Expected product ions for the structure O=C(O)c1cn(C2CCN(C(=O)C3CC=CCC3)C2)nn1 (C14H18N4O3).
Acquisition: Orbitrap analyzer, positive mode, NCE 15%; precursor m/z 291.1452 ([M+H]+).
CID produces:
70.065:30 81.070:27 139.098:100 178.123:10 179.131:11 219.150:15 247.156:67 291.146:10
